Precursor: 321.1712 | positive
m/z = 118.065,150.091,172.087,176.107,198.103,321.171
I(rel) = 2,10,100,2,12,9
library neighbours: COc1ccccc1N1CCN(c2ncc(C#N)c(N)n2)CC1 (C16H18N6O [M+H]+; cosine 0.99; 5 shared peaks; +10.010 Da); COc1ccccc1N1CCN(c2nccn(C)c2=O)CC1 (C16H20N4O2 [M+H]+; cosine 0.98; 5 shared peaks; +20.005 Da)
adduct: [M+H]+
neutral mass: 320.1637
formula: C19H20N4O
fragments: 198.103 C12H12N3+, 172.087 C10H10N3+, 150.091 C9H12NO+
smiles: COc1ccccc1N1CCN(c2cnc3ccccc3n2)CC1
instrument: Orbitrap ID-X
collision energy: 30% (normalized)
